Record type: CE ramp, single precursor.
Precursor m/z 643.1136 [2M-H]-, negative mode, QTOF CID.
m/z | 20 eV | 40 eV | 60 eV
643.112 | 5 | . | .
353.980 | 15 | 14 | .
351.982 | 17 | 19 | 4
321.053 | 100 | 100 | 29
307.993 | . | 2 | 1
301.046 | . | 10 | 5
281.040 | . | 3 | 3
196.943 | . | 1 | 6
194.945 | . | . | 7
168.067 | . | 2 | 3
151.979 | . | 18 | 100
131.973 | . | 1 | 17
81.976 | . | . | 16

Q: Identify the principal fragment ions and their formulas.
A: 151.979 C4HF3NS-, 131.973 C4F2NS-, 81.976 C3NS-
Q: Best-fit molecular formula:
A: C12H13F3N2O3S
Q: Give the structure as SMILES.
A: CCC(NC(=O)C1CC1C(=O)O)c1nc(C(F)(F)F)cs1
